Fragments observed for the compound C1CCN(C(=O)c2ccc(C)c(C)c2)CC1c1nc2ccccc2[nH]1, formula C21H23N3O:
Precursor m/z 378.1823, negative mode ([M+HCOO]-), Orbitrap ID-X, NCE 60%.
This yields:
41.9980: 0.04 (CNO-); 117.0453: 0.07 (C7H5N2-); 130.0529: 0.10 (C8H6N2-); 131.0606: 0.10 (C8H7N2-); 143.0608: 0.07 (C9H7N2-); 148.0759: 0.03 (C9H10NO-); 156.0683: 0.04 (C10H8N2-); 169.0763: 0.03 (C11H9N2-); 170.0714: 0.03 (C10H8N3-); 171.0919: 0.38 (C11H11N2-); 183.0918: 0.06 (C12H11N2-); 198.1027: 0.07 (C12H12N3-); 200.1183: 1.00 (C12H14N3-); 332.1758: 0.77 (C21H22N3O-)
